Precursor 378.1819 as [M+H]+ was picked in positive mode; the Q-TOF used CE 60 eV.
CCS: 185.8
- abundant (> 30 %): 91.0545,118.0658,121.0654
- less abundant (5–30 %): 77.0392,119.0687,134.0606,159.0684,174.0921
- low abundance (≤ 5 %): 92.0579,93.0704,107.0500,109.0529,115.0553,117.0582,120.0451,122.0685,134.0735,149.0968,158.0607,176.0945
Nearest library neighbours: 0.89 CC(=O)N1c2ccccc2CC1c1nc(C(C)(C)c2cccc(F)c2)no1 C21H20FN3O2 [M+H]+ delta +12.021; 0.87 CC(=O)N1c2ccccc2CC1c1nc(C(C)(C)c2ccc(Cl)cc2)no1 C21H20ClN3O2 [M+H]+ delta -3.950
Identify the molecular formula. C22H23N3O3
Assigned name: 1-[(2S)-2-{3-[2-(2-methoxyphenyl)propan-2-yl]-1,2,4-oxadiazol-5-yl}-2,3-dihydro-1H-indol-1-yl]ethan-1-one
Output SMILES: O=C(C)N1c2ccccc2CC1c1nc(C(C)(C)c2ccccc2OC)no1
